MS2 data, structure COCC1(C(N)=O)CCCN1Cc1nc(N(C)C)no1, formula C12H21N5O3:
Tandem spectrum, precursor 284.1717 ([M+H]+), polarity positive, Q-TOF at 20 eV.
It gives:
TALL (> 30 %): 114.092 [C6H12NO+]	171.114 [C8H15N2O2+]	239.151 [C11H19N4O2+]
MEDIUM (5–30 %): 126.092 [C7H12NO+]	128.108 [C7H14NO+]	139.087 [C7H11N2O+]	284.172 [C12H22N5O3+]
SHORT (≤ 5 %): 126.067 [C5H8N3O+]	252.146 [C11H18N5O2+]
